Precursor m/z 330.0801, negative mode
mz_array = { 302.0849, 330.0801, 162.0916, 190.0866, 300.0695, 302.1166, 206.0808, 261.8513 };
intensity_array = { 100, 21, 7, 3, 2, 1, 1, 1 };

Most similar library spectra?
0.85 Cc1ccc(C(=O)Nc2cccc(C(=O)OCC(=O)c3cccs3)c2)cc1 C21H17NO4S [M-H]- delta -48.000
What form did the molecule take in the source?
[M-H]-
Formula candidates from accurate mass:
C17H17NO4S (-1.4 ppm), C9H19ClFN5O3S (-2.2 ppm), C14H18FNO5S (-4.8 ppm); 34 CHNOPSFCl formulas within 5 ppm
Formula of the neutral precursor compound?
C17H17NO4S
Q: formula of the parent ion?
C17H16NO4S-
Annotated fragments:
302.0849 C16H16NO3S-; 190.0866 C11H12NO2-; 162.0916 C10H12NO-
Proposed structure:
CCC(=O)Nc1cc(C(=O)OCC(=O)c2cccs2)ccc1C
Name:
2-oxo-2-(2-thienyl)ethyl 4-methyl-3-(propionylamino)benzoate
Which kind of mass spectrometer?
Orbitrap ID-X
Energy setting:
20% (normalized)
